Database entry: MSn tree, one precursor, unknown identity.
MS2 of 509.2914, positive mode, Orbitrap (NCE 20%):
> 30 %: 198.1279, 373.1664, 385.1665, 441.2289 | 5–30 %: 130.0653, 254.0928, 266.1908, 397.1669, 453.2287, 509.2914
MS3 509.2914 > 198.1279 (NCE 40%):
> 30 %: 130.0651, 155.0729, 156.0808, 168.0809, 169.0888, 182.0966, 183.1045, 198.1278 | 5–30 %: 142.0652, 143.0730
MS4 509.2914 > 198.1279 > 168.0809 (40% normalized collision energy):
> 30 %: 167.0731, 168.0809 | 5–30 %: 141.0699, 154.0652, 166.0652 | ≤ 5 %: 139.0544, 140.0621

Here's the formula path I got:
C32H37N4O2+ -(C18H21N3O2)-> C14H16N+ -(C2H6)-> C12H10N+
Which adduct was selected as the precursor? [M+H]+. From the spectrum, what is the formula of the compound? C32H36N4O2. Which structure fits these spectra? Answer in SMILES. C=CC(C)(C)C12CC3C(=O)N4C(CC5(C(C)(C)C=C)c6ccccc6NC45)C(=O)N3C1Nc1ccccc12. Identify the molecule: Amauromine.
